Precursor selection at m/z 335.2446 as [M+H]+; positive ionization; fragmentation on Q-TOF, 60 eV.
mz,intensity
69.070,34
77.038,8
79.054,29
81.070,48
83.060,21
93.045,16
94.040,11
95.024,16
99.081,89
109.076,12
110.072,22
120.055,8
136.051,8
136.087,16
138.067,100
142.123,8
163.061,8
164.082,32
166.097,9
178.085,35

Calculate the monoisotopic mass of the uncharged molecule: 334.2369. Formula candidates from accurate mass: C11H30N10S (-0.7 ppm), C18H30N4O2 (+1.3 ppm), C13H28F2N8 (-9.5 ppm); 14 CHNOPSFCl formulas within 10 ppm. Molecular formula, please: C18H30N4O2. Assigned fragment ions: 138.067 C6H8N3O+; 99.081 C6H11O+; 81.070 C6H9+. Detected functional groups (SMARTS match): tertiary amine; piperazine. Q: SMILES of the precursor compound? CC(C)COc1cncc(N2CCN(CC3CCOCC3)CC2)n1.
